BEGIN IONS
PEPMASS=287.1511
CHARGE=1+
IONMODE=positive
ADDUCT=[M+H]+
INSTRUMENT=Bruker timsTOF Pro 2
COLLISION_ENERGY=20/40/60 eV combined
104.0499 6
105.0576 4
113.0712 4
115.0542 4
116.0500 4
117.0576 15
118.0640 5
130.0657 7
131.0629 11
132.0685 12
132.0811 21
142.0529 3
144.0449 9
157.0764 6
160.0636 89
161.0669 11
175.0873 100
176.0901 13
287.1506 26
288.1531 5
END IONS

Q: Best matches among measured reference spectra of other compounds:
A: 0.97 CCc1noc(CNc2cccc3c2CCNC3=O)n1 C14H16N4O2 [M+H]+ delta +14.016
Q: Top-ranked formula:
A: C15H18N4O2
Q: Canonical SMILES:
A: CC(C)c1noc(CNc2cccc3c2CCNC3=O)n1
